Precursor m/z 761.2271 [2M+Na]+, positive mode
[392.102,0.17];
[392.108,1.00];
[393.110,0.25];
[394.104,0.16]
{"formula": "C16H23N3O3S2", "instrument": "Bruker timsTOF Pro 2", "collision_energy": "20 eV", "ccs": "261.2"}
